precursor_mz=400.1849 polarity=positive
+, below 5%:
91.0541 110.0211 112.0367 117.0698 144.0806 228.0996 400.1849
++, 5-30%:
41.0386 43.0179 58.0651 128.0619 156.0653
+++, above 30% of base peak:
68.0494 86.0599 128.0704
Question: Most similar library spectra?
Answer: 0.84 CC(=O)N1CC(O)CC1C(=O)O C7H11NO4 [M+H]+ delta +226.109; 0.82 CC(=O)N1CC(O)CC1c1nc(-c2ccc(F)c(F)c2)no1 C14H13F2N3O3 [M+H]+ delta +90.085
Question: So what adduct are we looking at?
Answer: [M+H]+
Question: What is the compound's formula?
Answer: C19H24F3N3O3
Question: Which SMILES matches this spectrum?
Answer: c1ccccc1C1CN(CC(F)(F)F)CC1NC(=O)C1CC(O)CN1C(C)=O
Question: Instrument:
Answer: Orbitrap ID-X, MSn scans merged into one pseudo-MS2
Question: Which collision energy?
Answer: NCE 20/30/40/60 merged
